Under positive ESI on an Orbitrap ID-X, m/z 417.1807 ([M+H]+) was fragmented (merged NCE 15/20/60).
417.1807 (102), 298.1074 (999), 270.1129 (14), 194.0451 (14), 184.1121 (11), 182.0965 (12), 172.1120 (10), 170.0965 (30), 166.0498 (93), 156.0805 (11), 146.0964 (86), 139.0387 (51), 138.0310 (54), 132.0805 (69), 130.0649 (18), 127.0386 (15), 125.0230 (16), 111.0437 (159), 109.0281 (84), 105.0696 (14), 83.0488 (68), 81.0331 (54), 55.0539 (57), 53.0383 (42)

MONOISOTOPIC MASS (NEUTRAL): 416.1736
What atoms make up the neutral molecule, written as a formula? C25H24N2O4
Which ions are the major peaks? 298.1074 C17H16NO4+; 166.0498 C8H8NO3+; 146.0964 C10H12N+; 132.0805 C9H10N+; 111.0437 C6H7O2+; 109.0281 C6H5O2+; 83.0488 C5H7O+; 55.0539 C4H7+
Write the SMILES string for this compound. O=C(COc1coc(CN2CCc3ccccc3C2)cc1=O)N1CCc2ccccc21
